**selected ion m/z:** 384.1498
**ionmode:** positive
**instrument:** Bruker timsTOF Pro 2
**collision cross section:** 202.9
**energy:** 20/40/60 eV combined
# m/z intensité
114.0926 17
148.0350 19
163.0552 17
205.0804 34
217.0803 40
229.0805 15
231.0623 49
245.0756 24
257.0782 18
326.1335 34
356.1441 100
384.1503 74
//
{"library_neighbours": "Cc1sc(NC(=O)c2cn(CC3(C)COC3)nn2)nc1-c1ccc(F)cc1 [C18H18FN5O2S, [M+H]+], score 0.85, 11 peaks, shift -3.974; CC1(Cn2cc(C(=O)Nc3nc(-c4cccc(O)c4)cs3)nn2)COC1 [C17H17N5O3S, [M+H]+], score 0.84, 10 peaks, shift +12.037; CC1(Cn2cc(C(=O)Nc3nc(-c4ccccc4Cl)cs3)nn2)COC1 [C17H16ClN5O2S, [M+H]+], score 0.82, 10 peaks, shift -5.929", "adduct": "[M+H]+", "neutral_mass": "383.1416", "formula": "C19H21N5O2S", "precursor_ion": "C19H22N5O2S+", "fragments": "205.0804 C11H13N2S+", "smiles": "Cc1ccc(-c2csc(NC(=O)c3cn(CC4(C)COC4)nn3)n2)cc1C"}
